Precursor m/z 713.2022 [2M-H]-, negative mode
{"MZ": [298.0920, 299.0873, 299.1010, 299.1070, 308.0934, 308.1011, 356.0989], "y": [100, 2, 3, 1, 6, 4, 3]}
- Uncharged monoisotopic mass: 357.1046
- What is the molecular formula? C16H20FNO5S
- Exercise: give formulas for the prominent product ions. 298.0920 C14H17FNO3S-
- Substructures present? carboxylic acid, sulfonamide, benzene ring, piperidine, aryl fluoride
- Structure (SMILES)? O=C(O)COc1ccc(S(=O)(=O)N2CCCC(C3CC3)C2)cc1F
- MS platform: Bruker timsTOF Pro 2
- Collision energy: 40 eV
- CCS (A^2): 246.1
